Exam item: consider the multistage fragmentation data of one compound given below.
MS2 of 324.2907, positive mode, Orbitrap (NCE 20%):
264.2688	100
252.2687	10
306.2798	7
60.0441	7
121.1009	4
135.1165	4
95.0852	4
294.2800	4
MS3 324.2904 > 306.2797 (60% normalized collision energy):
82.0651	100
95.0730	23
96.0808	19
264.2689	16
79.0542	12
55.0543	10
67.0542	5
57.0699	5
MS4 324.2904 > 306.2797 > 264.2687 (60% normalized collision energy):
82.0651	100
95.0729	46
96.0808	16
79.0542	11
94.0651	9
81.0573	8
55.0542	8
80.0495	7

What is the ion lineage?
C20H38NO2+ -(H2O)-> C20H36NO+ -(C2H2O)-> C18H34N+
- Precursor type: [M+H-H2O]+
- Which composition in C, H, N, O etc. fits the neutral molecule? C20H39NO3
- What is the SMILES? CCCCCCCCCCCCCC=CC(O)C(CO)NC(C)=O
- Substance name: N-acetylsphingosine
